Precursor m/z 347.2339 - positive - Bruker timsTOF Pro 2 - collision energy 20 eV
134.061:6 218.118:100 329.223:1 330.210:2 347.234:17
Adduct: [M+H]+
Formula: C20H30N2O3
Precursor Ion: C20H31N2O3+
Fragments: 218.118 C13H16NO2+; 134.061 C8H8NO+
Smiles: Cc1cc(C(=O)NCC(CO)C2CCC2)ccc1NC(=O)CC(C)C
